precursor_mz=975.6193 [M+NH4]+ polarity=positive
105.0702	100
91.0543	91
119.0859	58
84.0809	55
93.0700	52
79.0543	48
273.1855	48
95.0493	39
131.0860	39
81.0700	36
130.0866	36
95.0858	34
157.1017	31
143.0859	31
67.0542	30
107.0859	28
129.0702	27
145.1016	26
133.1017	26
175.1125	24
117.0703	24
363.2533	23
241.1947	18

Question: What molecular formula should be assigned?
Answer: C53H83NO14
Question: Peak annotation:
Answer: 95.0493 C6H7O+; 84.0809 C5H10N+; 67.0542 C5H7+
Question: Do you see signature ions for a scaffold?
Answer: 84.0809 = tetrahydropyridinium (piperidine type)
Question: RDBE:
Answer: 13
Question: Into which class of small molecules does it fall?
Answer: Phenylpropanoids and polyketides / Macrolide lactams
Question: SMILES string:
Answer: COC1CC2CCC(C)C(O)(O2)C(=O)C(=O)N2CCCCC2C(=O)OC(C(C)CC2CCC(OCCO)C(OC)C2)CC(=O)C(C)C=C(C)C(O)C(OC)C(=O)C(C)CC(C)C=CC=CC=C1C
Question: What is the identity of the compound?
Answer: 001, RAD
Question: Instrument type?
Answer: Orbitrap ID-X
Question: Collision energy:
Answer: NCE 15/20/60 merged
